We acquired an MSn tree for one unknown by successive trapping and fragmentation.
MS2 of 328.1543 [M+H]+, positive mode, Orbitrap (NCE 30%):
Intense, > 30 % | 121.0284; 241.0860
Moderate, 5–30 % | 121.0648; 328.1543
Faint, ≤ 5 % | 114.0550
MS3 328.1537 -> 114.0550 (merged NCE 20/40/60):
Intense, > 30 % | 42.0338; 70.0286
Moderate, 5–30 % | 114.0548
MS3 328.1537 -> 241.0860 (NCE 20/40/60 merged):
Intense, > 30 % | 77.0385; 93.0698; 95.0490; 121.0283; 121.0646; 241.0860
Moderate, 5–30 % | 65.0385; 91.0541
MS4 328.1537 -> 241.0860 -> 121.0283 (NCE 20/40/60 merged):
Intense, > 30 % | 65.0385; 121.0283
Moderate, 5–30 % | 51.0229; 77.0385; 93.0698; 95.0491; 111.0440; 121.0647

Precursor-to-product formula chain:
C19H22NO4+ -(C14H14O2)-> C5H8NO2+
C19H22NO4+ -(C4H9NO)-> C15H13O3+ -(C8H8O)-> C7H5O2+
formula	C19H21NO4
smiles	O=C(c1ccc(OCCOc2ccccc2)cc1)N1CCOCC1
